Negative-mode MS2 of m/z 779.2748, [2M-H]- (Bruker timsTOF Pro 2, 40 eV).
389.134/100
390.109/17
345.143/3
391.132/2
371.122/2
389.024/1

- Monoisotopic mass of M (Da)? 390.1413
- Which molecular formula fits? C20H23FN2O3S
- Assign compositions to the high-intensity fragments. 389.134 C20H22FN2O3S-
